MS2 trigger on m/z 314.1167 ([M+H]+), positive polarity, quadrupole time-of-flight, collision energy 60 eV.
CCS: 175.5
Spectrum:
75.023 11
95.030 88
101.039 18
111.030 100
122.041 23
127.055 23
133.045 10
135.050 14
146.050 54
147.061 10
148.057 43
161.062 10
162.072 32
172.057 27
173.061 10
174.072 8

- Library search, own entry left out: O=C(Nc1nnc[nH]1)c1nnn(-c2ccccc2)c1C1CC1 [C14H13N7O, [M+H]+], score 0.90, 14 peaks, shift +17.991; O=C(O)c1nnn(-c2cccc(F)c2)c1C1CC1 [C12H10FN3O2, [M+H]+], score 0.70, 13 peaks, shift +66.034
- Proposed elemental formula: C14H12FN7O
- Fragmentation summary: 111.030 C3H3N4O+; 95.030 C6H4F+; 75.023 C6H3+
- SMILES: n1nn(-c2ccc(F)cc2)c(C2CC2)c1C(=O)Nc1nnc[nH]1
